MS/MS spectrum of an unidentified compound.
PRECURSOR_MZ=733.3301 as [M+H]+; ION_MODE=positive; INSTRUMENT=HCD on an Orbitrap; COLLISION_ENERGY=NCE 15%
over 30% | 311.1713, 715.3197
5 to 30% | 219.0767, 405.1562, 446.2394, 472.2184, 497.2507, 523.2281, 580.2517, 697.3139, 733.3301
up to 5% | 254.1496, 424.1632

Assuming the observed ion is [M+H]+, M is 733.3301 - 1.0073 = 732.3228 Da.
The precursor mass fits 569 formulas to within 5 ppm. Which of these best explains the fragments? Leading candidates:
C32H54ClF4N4O4PS 0.0 ppm, 94%
C31H51Cl2FN10O3S +0.1 ppm, 93%
C37H43ClF2N10O2 +0.2 ppm, 95%
C36H44N8O9 -0.4 ppm, 97%
Chosen: C36H44N8O9. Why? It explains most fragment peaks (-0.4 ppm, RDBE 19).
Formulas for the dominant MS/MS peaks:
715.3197 C36H43N8O8+, loss of water (H2O)
580.2517 C28H34N7O7+, loss of C8H11NO2
Biosynthetic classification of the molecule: Amino acids and Peptides > Oligopeptides
Genus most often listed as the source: Aspergillus
Best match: CC(C)C1NC(=O)CNC(=O)C2CCCN2C(=O)C(Cc2c[nH]c3ccccc23)NC(=O)CNC(=O)C(C(O)c2ccc(O)cc2)NC(=O)CNC1=O [C36H44N8O9]
